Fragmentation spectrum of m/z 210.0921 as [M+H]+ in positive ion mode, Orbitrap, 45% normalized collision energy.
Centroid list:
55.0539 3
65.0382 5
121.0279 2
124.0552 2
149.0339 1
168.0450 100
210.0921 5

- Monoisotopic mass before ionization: 209.0852
- Formula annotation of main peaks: 168.0450 C8H7FNO2+; 55.0539 C4H7+
- Precursor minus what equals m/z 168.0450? C3H6
- Anyone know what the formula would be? C11H12FNO2
- Ring/double-bond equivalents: 6
- What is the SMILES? O=C(O)c1ccc(N2CCCC2)c(F)c1
- Assigned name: 3-fluoro-4-pyrrolidinobenzoic acid
